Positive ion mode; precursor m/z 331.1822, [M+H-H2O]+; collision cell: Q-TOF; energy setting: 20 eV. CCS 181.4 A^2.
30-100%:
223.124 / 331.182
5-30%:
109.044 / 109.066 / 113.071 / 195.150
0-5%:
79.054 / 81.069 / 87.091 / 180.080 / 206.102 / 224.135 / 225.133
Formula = C19H25FN2O3
Smiles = O=C(Cc1cccc(F)c1)N1CCN(C(=O)CC2(O)CCCC2)CC1
